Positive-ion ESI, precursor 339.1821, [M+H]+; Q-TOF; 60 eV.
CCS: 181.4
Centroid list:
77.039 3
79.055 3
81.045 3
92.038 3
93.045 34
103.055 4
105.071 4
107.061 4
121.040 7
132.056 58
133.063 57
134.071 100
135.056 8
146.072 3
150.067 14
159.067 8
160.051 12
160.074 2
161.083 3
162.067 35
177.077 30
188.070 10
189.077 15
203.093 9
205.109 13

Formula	C19H22N4O2
Rdbe	11
Groups	amide; methoxy; benzene ring; pyridine; imidazole
Smiles	CCN(C(=O)c1cnc2[nH]c(C)nc2c1)C(C)c1cccc(OC)c1
